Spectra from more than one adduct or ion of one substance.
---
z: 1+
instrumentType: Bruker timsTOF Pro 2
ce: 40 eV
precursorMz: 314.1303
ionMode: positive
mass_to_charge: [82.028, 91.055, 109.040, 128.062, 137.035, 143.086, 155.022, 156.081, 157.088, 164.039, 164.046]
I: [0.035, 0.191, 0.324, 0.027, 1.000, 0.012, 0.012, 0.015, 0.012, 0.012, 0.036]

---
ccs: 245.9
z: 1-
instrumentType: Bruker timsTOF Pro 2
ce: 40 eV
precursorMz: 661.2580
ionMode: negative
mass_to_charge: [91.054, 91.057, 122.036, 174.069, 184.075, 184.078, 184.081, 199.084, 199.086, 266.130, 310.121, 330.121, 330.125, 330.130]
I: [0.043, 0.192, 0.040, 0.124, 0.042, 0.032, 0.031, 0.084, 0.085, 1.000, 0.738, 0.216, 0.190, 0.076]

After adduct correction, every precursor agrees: 331.1336 from 314.1303 as [M+H-H2O]+, 331.1326 from 661.2580 as [2M-H]-.
- Best-fit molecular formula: C17H18FN3O3
- Exercise: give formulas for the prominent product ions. from the [M+H-H2O]+ precursor, 164.046 C7H6N3O2+, 137.035 C6H5N2O2+, 109.040 C5H5N2O+, 91.055 C7H7+, 82.028 C4H4NO+
- Structure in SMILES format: Cn1ncc(C(=O)O)c1C(=O)N1CC(F)C(Cc2ccccc2)C1
